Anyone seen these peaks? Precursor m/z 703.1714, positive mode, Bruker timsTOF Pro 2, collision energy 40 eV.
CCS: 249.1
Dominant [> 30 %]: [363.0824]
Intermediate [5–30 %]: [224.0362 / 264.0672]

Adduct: [2M+Na]+
Formula: C15H20N2O3S2
Smiles: COc1ccc(C)cc1S(=O)(=O)NC(C)(C)c1nc(C)cs1
Name: 2-methoxy-5-methyl-N-[2-(4-methyl-1,3-thiazol-2-yl)propan-2-yl]benzene-1-sulfonamide
